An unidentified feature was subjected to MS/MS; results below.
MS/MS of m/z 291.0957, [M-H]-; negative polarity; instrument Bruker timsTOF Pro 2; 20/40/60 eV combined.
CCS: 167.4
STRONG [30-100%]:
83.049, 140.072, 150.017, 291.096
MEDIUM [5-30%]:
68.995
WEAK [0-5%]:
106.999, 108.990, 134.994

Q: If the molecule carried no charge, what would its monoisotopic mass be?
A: 292.1035
Q: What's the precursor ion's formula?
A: C12H14F3N2O3-
Q: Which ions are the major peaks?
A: 150.017 C5H3F3NO-; 140.072 C7H10NO2-; 83.049 C5H7O-; 68.995 CF3-
Q: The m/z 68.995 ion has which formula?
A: CF3-
Q: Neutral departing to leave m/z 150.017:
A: C7H11NO2
Q: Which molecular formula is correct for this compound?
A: C12H15F3N2O3
Q: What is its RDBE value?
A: 5
Q: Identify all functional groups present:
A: amide, alcohol, trifluoromethyl
Q: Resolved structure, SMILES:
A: Cc1noc(C(F)(F)F)c1C(=O)NCC1(CO)CCC1
